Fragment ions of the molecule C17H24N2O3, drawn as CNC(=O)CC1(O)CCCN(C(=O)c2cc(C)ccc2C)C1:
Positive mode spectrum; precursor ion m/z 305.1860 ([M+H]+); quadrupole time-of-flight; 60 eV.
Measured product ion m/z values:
intense [over 30%]: 105.071 [C8H9+]
moderate [5 to 30%]: 77.040 [C6H5+], 79.056 [C6H7+], 96.082 [C6H10N+], 103.055 [C8H7+], 133.065 [C9H9O+]
CCS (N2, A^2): 171.9
